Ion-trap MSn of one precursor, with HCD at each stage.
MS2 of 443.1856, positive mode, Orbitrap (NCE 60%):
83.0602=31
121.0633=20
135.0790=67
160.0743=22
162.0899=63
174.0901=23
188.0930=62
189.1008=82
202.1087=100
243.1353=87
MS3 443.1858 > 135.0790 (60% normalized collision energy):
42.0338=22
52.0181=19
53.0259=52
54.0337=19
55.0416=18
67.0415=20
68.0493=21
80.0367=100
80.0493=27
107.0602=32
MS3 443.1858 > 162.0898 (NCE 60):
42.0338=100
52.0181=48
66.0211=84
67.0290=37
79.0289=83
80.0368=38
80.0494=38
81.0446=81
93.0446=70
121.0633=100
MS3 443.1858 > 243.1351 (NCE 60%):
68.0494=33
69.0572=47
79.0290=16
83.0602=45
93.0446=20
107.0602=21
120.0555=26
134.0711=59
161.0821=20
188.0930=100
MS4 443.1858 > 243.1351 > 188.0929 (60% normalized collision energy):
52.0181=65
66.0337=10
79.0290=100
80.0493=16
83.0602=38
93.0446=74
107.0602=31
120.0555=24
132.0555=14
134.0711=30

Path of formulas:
C21H27N6O3S+ -(C14H18N3O3S)-> C7H9N3+
C21H27N6O3S+ -(C13H17N2O3S)-> C8H10N4+
C21H27N6O3S+ -(C9H12O3S)-> C12H15N6+ -(C3H5N)-> C9H10N5+
In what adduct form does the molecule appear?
[M+H]+
Molecular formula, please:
C21H26N6O3S
Please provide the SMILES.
COc1cc(S(=O)(=O)N2CCN(c3cc(-n4ccnc4C)ncn3)CC2)c(C)cc1C
